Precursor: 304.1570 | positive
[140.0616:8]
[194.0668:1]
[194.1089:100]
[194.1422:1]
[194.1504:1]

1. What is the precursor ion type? [M+H]+
2. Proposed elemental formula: C15H18FN5O
3. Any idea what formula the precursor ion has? C15H19FN5O+
4. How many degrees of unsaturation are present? 9
5. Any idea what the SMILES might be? Cc1cnc(OCC2CCCN(c3ncc(F)cn3)C2)nc1
6. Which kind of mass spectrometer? Orbitrap ID-X
7. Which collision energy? 20% (normalized)
